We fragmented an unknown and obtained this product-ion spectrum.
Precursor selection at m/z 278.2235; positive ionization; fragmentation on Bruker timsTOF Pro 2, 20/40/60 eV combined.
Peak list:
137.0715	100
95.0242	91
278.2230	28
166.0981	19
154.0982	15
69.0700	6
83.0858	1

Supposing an [M+H]+ ion, M works out to 278.2235 - 1.0073 = 277.2162 Da.
6 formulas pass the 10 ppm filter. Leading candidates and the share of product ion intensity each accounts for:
C13H28FN3O2 -1.2 ppm, 3%
C16H27N3O +2.9 ppm, 100%
C14H32NO2P -3.0 ppm, 3%
C9H24FN9 +8.5 ppm, 3%
C13H31N3OS -9.2 ppm, 3%
m/z 154.0982 cannot arise from C9H24FN9, but from C16H27N3O it is readily C7H12N3O+.
Top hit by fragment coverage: C16H27N3O [+2.9 ppm, RDBE 5]
Explaining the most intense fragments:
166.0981 C8H12N3O+, loss of C8H16
154.0982 C7H12N3O+, loss of C9H16
137.0715 C7H9N2O+, loss of C9H19N
95.0242 C4H3N2O+, loss of C12H25N
69.0700 C5H9+, loss of C11H19N3O
Assign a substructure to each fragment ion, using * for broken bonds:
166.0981 *CN(*)C(=O)c1ccn(C(C)C)n1
154.0982 *N(*)C(=O)c1ccn(C(C)C)n1
137.0715 *C(=O)c1ccn(C(C)C)n1
95.0242 *C(=O)c1ccn(*)n1
What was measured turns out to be CC(C)C1CN(C(=O)c2ccn(C(C)C)n2)C1C(C)C, i.e. C16H27N3O.
